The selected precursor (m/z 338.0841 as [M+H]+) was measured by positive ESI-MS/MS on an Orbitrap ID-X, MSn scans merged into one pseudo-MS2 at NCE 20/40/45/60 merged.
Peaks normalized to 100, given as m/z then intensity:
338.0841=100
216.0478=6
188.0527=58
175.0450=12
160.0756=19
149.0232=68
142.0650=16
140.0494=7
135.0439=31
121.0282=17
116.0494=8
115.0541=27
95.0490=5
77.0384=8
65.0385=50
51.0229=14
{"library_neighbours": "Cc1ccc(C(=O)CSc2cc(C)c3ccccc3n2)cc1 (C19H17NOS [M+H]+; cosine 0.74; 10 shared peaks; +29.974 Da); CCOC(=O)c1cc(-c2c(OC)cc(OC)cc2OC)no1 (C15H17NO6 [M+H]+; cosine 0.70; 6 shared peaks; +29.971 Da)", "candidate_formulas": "C14H16ClN5OS (+1.2 ppm), C19H15NO3S (-1.3 ppm), C9H21FNO7PS (+2.3 ppm), C9H11ClF3N9 (-2.9 ppm), C12H18ClFN3O3P (+2.9 ppm); 42 CHNOPSFCl formulas within 5 ppm", "formula": "C19H15NO3S", "smiles": "Cc1cc(SCC(=O)c2ccc3c(c2)OCO3)nc2ccccc12"}
